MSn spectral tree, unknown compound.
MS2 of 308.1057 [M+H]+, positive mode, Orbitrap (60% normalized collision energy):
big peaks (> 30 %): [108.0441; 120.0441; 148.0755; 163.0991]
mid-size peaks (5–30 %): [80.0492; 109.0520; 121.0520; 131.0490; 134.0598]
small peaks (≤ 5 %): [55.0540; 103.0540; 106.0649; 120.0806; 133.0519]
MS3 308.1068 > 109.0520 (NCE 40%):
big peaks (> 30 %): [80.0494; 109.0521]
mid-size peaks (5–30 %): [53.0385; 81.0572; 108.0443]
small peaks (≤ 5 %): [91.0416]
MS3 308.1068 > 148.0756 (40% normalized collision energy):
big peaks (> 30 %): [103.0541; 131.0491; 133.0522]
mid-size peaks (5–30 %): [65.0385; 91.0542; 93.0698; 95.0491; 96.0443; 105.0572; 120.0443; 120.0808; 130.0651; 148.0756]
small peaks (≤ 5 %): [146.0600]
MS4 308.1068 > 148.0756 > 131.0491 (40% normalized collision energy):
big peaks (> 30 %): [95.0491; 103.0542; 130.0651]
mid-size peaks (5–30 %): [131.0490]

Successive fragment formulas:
C14H18N3O3S+ -(C8H11N2O2S)-> C6H7NO+
C14H18N3O3S+ -(C5H8N2O2S)-> C9H10NO+ -(H3N)-> C9H7O+
Question: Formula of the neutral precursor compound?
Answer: C14H17N3O3S
Question: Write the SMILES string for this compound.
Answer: CCC1CN(S(=O)(=O)c2cn(C)cn2)c2ccccc2O1
